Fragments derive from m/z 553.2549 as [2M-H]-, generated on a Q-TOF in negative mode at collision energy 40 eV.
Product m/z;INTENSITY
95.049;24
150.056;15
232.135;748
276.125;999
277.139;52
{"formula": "C15H19NO4", "smiles": "Cc1ccc(C(=O)O)cc1NC(=O)CC1CCOCC1", "name": "4-methyl-3-[2-(oxan-4-yl)acetamido]benzoic acid"}
